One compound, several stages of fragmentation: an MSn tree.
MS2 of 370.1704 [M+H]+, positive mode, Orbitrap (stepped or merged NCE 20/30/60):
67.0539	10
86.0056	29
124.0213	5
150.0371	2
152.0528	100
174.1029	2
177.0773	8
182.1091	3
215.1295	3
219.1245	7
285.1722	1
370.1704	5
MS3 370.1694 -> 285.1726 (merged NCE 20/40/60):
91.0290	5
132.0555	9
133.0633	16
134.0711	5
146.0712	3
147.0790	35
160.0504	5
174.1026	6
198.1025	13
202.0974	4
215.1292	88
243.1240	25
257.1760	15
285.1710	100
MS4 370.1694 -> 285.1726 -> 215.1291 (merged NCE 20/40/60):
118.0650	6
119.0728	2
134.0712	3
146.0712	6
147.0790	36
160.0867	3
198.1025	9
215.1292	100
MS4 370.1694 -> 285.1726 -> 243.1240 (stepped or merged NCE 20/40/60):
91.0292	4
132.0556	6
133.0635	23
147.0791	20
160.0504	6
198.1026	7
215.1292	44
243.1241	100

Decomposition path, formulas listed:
C19H24N5OS+ -(C3H3NS)-> C16H21N4O+ -(C4H6O)-> C12H15N4+
C19H24N5OS+ -(C3H3NS)-> C16H21N4O+ -(C3H6)-> C13H15N4O+
formula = C19H23N5OS
smiles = Cc1cc(C(=O)NC2(c3nccs3)CCCC2)c2cnn(C(C)C)c2n1
